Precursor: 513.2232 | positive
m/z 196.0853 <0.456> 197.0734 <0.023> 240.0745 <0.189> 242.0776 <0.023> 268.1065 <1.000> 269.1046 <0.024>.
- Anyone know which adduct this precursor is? [2M+Na]+
- Formula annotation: C13H15N3O2
- Structural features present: ester, benzene ring, imidazole
- SMILES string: CCOC(=O)c1ncn(-c2ccc(C)cc2)c1N
- Instrument: Bruker timsTOF Pro 2
- Which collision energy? 60 eV
- CCS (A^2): 244.0
